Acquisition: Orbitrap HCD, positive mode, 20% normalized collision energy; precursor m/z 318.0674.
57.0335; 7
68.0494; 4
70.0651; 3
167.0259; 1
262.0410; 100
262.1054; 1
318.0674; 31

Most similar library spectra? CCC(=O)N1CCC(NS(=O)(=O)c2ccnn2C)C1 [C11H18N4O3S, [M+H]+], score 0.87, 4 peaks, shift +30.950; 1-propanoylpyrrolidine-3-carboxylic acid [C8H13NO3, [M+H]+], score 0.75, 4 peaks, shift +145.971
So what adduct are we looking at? [M+H]+
Best-fit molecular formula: C12H16ClN3O3S
Precursor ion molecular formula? C12H17ClN3O3S+
Resolved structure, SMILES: CCC(=O)N1CCC(NS(=O)(=O)c2cncc(Cl)c2)C1
